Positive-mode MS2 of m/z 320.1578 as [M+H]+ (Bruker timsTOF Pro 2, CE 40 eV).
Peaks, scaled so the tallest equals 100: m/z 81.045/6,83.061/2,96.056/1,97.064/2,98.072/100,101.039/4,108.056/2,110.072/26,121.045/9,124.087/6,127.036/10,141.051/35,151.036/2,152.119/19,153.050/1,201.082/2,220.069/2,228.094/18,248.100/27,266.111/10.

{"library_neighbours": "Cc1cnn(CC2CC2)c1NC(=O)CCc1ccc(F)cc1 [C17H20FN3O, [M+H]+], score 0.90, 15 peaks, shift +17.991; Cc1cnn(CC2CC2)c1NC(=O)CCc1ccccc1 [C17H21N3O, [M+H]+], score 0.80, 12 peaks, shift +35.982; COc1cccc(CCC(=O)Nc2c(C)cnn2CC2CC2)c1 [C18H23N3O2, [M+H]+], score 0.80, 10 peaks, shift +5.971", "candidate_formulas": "C17H19F2N3O (+2.8 ppm), C16H24ClF2NO (-2.9 ppm), C9H18FN9O3 (-3.6 ppm); 30 CHNOPSFCl formulas within 10 ppm", "formula": "C17H19F2N3O", "fragments": "266.111 C13H14F2N3O+, 248.100 C13H12F2N3+, 141.051 C8H7F2+, 127.036 C7H5F2+, 124.087 C6H10N3+, 121.045 C8H6F+, 110.072 C5H8N3+, 98.072 C4H8N3+", "smiles": "Cc1cnn(CC2CC2)c1NC(=O)CCc1cc(F)ccc1F"}
